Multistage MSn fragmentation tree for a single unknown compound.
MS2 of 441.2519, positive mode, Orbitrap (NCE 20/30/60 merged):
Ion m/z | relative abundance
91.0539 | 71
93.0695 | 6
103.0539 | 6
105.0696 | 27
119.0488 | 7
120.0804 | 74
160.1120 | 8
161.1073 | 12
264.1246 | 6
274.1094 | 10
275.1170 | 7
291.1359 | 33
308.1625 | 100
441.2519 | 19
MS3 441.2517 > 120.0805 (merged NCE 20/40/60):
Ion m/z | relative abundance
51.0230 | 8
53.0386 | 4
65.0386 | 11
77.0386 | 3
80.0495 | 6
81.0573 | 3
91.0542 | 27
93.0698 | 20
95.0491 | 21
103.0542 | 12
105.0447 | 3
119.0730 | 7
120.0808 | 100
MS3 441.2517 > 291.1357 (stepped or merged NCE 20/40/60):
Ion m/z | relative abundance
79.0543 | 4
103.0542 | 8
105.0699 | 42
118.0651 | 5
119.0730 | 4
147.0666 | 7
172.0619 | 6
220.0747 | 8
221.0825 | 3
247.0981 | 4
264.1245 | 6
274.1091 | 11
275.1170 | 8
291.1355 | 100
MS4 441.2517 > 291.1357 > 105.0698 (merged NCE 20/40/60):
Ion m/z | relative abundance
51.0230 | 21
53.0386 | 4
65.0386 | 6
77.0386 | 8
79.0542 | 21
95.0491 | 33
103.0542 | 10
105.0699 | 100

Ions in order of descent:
C25H29N8+ -(C17H19N7)-> C8H10N+
C25H29N8+ -(C9H14N2)-> C16H15N6+ -(C8H6N6)-> C8H9+
adduct	[M+H]+
formula	C25H28N8
smiles	NCc1cccc(CNc2ncnc3c(N4CCN(Cc5ccccc5)CC4)ncnc23)c1
